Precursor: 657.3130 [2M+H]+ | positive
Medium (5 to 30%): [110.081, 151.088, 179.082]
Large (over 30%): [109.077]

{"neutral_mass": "328.1535", "formula": "C17H20N4O3", "smiles": "COc1ccc(-c2noc(CCc3c(C)n[nH]c3C)n2)cc1OC", "instrument": "Bruker timsTOF Pro 2", "collision_energy": "60 eV", "ccs": "236.7"}
